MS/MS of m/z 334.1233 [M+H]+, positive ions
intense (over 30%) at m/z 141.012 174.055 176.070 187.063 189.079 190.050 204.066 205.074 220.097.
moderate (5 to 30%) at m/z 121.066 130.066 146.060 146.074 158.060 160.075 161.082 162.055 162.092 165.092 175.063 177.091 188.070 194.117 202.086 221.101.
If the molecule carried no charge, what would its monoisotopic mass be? 333.1147
Formula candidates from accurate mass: C12H19N3O8 (-3.6 ppm), C16H19N3O3S (+3.9 ppm), C14H21F2N3S2 (+4.6 ppm), C11H20ClN7OS (+6.5 ppm); 67 CHNOPSFCl formulas within 10 ppm
So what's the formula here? C16H19N3O3S
Report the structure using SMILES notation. COc1cc2c(cc1OC)CN(C(=O)Nc1nc(C)cs1)CC2
Which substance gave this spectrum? 6,7-dimethoxy-N-(4-methyl-1,3-thiazol-2-yl)-1,2,3,4-tetrahydroisoquinoline-2-carboxamide
MS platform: Bruker timsTOF Pro 2
Which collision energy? 40 eV
Collision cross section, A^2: 251.9
